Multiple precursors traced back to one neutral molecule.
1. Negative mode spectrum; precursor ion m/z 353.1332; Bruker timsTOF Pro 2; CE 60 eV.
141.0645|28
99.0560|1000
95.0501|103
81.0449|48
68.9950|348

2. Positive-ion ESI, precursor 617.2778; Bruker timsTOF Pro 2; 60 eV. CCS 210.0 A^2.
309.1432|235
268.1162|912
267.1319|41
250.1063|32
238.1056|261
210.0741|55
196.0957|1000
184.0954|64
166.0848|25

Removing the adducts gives 308.1350 from 353.1332 as [M+HCOO]-; 308.1353 from 617.2778 as [2M+H]+.
- Which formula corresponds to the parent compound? C13H19F3N2O3
- Major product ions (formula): from the [2M+H]+ precursor, 267.1319 C11H18F3N2O2+; 238.1056 C10H15F3NO2+; 210.0741 C8H11F3NO2+; 196.0957 C10H14NO3+; 184.0954 C7H13F3NO+
- What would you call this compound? 1-{3-[4-hydroxy-4-(trifluoromethyl)azepane-1-carbonyl]azetidin-1-yl}ethan-1-one
- Structure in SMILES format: C1C(C(=O)N2CCCC(O)(C(F)(F)F)CC2)CN1C(C)=O
